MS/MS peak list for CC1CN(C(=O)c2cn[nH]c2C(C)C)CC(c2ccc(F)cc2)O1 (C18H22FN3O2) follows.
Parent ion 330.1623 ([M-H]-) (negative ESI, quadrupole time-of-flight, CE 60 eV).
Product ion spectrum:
mass                relative abundance  label
===========================================================
150.072             22                  C9H9FN-
148.056             12                  C9H7FN-
135.056             28                  C7H7N2O-
134.073             14                  C7H8N3-
134.041             16                  C8H5FN-
122.048             20                  C6H6N2O-
121.041             67                  C6H5N2O-
109.078             100
108.034             19
107.062             11
95.030              34                  C6H4F-
93.047              79
